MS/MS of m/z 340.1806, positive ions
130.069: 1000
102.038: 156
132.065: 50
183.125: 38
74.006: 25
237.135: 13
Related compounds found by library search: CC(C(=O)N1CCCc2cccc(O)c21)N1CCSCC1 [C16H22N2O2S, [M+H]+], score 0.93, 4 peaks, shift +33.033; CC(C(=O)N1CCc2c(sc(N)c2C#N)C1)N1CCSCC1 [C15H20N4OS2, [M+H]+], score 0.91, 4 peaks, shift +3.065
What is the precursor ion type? [M+H]+
Neutral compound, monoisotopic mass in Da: 339.1729
Which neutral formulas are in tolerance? C15H25N5O2S (+1.3 ppm), C12H29N5O2S2 (-8.7 ppm), C19H27ClFNO (-9.4 ppm); 31 CHNOPSFCl formulas within 10 ppm
Which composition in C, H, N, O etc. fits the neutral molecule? C15H25N5O2S
Ring/double-bond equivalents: 6
Molecular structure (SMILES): CCn1cnnc1C1CN(C(=O)C(C)N2CCSCC2)CCO1
Compound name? 1-[2-(4-ethyl-4H-1,2,4-triazol-3-yl)morpholin-4-yl]-2-(thiomorpholin-4-yl)propan-1-one
Instrument: Bruker timsTOF Pro 2
Collision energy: 40 eV
CCS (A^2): 173.1
